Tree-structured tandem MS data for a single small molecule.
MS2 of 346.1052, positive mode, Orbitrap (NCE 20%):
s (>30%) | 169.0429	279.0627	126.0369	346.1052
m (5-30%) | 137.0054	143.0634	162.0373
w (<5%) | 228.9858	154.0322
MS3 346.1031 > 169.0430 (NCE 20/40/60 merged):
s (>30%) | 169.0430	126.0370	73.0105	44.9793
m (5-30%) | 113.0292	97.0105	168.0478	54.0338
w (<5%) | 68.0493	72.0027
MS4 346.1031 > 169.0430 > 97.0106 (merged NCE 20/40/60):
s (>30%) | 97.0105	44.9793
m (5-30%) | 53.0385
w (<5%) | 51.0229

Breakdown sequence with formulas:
C17H20N3OS2+ -(C10H11NS)-> C7H9N2OS+ -(C2H4N2O)-> C5H5S+
Question: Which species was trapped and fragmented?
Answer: [M+H]+
Question: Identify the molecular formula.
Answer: C17H19N3OS2
Question: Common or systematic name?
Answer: EiM08-39271
Question: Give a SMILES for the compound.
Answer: s1cc(C)nc1CCNC(=O)CC(c1ccsc1)n1cccc1
